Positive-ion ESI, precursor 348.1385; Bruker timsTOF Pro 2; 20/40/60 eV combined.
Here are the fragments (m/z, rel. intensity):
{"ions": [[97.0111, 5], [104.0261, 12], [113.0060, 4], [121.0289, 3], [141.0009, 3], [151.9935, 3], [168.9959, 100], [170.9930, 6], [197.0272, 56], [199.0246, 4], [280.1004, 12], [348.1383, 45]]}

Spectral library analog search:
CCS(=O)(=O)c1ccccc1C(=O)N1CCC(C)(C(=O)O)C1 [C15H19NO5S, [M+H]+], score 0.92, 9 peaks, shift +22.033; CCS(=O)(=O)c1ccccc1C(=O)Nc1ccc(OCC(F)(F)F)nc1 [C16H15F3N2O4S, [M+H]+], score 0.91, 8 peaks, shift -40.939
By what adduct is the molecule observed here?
[M+H]+
Which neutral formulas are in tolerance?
C17H21N3O3S (+2.5 ppm), C13H21N3O8 (-4.7 ppm), C9H17F4N7O3 (-4.8 ppm), C12H21F4N3O2S (+6.2 ppm); 73 CHNOPSFCl formulas within 10 ppm
Predicted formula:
C17H21N3O3S
Substructure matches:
amide; sulfone; benzene ring; piperidine; pyrazole
Structure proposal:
O=C(c1ccccc1S(=O)(=O)CC)N1CCCC(n2cccn2)C1
